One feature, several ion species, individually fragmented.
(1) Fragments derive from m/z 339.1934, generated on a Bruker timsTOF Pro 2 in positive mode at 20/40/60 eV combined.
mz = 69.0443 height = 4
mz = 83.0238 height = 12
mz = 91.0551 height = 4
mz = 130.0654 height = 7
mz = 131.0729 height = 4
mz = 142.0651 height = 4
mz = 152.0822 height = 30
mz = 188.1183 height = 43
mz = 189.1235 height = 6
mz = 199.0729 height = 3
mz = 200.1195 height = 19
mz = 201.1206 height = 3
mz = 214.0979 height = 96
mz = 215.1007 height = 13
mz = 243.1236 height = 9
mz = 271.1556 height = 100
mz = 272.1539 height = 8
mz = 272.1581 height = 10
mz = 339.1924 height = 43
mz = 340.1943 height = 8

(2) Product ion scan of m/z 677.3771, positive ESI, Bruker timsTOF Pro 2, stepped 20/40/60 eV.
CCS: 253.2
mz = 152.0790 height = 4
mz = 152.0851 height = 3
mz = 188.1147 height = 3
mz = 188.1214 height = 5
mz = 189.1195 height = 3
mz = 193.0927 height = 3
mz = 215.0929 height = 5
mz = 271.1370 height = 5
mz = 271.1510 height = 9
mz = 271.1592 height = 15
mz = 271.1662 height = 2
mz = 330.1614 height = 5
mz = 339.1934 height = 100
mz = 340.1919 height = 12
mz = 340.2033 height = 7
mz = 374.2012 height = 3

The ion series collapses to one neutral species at 338.1861 from 339.1934 as [M+H]+; 338.1849 from 677.3771 as [2M+H]+.
1. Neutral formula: C18H22N6O
2. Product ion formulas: from the [M+H]+ precursor, 271.1556 C15H19N4O+; 214.0979 C12H12N3O+; 188.1183 C11H14N3+; 152.0822 C7H10N3O+; 83.0238 C3H3N2O+
3. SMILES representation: Cc1ccccc1-c1cc(NC(=O)NCCCn2ccnc2)n(C)n1
